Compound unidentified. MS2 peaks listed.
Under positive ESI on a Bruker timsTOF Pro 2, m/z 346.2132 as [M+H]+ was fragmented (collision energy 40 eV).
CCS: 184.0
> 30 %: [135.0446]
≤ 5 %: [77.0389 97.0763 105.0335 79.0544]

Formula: C19H27N3O3
Smiles: N(C(=O)CN1CCN(Cc2ccc3c(c2)OCO3)CC1)C(C)C1CC1
